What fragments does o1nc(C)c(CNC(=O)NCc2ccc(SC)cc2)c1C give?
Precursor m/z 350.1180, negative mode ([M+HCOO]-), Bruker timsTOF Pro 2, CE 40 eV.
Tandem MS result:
SMALL (≤ 5 %): m/z 229.0198
MEDIUM (5–30 %): m/z 123.0545 152.0511 180.0352
LARGE (> 30 %): m/z 96.0457 136.0227 195.0606
CCS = 253.7
